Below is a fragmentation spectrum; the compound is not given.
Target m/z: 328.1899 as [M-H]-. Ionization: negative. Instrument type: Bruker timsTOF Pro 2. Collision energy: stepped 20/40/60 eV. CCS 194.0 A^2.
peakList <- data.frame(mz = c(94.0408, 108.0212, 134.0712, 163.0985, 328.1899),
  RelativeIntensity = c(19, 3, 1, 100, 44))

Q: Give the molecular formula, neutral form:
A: C16H23N7O
Q: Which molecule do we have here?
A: N-(1-tert-butyl-1H-pyrazol-4-yl)-4-(pyrimidin-2-yl)piperazine-1-carboxamide
Q: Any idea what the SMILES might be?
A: CC(C)(C)n1cc(NC(=O)N2CCN(c3ncccn3)CC2)cn1
